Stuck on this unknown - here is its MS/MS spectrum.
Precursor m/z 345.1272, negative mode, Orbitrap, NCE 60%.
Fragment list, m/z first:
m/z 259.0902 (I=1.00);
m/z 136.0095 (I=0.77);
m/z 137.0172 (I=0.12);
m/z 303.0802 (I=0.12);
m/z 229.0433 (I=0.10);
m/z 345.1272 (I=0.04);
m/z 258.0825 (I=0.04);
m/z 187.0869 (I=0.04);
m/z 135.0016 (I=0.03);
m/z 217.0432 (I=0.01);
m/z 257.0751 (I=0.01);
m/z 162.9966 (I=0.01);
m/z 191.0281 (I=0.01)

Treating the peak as [M-H]- leaves a neutral of 345.1272 + 1.0073 = 346.1345 Da.
There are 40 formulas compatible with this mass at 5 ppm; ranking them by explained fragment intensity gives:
C18H22N2O3S -1.8 ppm, 99%
C11H19FN8O2S +2.6 ppm, 95%
C10H24ClFN6O2S -2.7 ppm, 93%
C14H25ClF2O5 -4.0 ppm, 93%
C12H25Cl2FN4O2 +1.8 ppm, 91%
Selected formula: C18H22N2O3S (error -1.8 ppm, RDBE 9).
Fragment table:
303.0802 C15H15N2O3S-, loss of propene (C3H6)
259.0902 C14H15N2OS-, loss of C4H6O2
258.0825 C14H14N2OS-, loss of C4H7O2
229.0433 C12H9N2OS-, loss of C6H12O2
137.0172 C6H5N2S-, loss of C12H16O3
136.0095 C6H4N2S-, loss of C12H17O3
135.0016 C6H3N2S-, loss of C12H18O3
Likely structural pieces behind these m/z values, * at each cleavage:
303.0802 *OC(=O)c1sc(NC(=O)C2CC3CCC2C3)c(C#N)c1C
259.0902 *c1sc(NC(=O)C2CC3CCC2C3)c(C#N)c1C
258.0825 *c1sc(NC(=O)C2CC3CCC2C3)c(C#N)c1C
137.0172 *Nc1sc(*)c(C)c1C#N
Answer: C18H22N2O3S, Cc1c(C(=O)OC(C)C)sc(NC(=O)C2CC3CCC2C3)c1C#N
